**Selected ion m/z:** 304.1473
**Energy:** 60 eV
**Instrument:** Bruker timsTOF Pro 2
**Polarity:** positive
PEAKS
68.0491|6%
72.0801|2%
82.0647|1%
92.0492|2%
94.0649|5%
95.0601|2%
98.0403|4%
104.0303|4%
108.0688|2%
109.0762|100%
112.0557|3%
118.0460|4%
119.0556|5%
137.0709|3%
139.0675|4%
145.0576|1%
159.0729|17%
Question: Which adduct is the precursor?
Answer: [M+H]+
Question: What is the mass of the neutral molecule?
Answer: 303.1394
Question: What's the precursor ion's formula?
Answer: C13H20F2N3O3+
Question: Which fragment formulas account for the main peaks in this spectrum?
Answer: 159.0729 C7H9F2N2+, 109.0762 C6H9N2+, 94.0649 C6H8N+, 68.0491 C4H6N+
Question: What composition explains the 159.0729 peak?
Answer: C7H9F2N2+
Question: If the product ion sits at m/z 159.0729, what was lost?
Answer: C6H11NO3
Question: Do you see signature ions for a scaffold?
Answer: 72.0801 = valine immonium
Question: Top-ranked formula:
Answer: C13H19F2N3O3
Question: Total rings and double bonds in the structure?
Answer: 5
Question: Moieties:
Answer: carboxylic acid, amide, pyrazole
Question: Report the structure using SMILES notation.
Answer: Cc1nn(C(F)F)c(C)c1CC(=O)NC(C(=O)O)C(C)C
